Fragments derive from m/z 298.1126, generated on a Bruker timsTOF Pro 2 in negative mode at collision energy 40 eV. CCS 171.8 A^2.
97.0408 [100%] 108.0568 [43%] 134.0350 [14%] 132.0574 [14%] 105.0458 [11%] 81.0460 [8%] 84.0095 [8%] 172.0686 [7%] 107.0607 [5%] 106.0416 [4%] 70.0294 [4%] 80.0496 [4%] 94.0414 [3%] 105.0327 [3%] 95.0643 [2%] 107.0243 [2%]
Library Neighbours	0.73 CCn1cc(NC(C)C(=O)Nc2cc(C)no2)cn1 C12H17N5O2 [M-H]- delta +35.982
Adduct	[M-H]-
Neutral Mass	299.1194
Formula	C12H15F2N5O2
Fragments	134.0350 C6H4N3O-, 108.0568 C5H6N3-, 105.0458 C6H5N2-, 97.0408 C4H5N2O-, 81.0460 C4H5N2-
Rdbe	7
Smiles	Cc1cc(NC(=O)C(C)Nc2cnn(CC(F)F)c2)on1
